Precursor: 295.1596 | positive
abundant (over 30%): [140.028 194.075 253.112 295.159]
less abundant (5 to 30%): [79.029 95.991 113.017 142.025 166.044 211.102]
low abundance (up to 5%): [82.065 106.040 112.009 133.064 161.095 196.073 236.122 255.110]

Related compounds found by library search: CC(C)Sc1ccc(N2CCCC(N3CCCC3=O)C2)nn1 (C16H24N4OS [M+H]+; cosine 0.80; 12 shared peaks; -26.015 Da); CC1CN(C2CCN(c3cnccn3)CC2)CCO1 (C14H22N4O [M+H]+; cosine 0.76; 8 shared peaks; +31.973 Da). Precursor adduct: [M+H]+. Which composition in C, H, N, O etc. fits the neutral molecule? C14H22N4OS. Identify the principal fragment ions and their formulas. 253.112 C11H17N4OS+, 211.102 C9H15N4S+, 194.075 C9H12N3S+, 166.044 C7H8N3S+, 140.028 C5H6N3S+. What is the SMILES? CC(=O)NC1CCN(c2ccc(SC(C)C)nn2)CC1. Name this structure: N-{1-[6-(propan-2-ylsulfanyl)pyridazin-3-yl]piperidin-4-yl}acetamide. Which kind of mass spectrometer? Bruker timsTOF Pro 2. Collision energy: 20/40/60 eV combined. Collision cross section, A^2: 172.9.
